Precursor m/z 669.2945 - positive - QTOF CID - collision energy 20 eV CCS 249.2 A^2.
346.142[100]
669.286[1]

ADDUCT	[2M+Na]+
FORMULA	C20H21NO3
PRECURSOR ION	C40H42N2NaO6+
